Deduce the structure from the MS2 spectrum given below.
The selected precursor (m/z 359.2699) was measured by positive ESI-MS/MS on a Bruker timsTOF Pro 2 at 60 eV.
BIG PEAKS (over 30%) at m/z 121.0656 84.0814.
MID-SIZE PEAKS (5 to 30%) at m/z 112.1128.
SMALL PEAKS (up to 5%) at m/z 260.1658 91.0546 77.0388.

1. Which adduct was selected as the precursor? [M+H]+
2. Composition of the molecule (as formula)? C22H34N2O2
3. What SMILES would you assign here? COc1ccc(CC(=O)N2CCCCC2CCN2CCCCCC2)cc1
